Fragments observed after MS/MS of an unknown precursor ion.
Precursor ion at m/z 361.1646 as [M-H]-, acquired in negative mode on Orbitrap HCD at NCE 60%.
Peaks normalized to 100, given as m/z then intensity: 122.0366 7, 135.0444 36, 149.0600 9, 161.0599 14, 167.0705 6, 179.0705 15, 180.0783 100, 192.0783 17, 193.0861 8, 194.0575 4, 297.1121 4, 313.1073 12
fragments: 192.0783 C11H12O3-; 180.0783 C10H12O3-; 179.0705 C10H11O3-; 161.0599 C10H9O2-; 135.0444 C8H7O2-
formula: C20H26O6
rdbe: 8
groups: phenol; alcohol; methoxy; benzene ring
smiles: COc1cc(CC(CO)c2cc(CCCO)cc(OC)c2O)ccc1O
name: Tetrahydrodehydrodiconiferyl alcohol
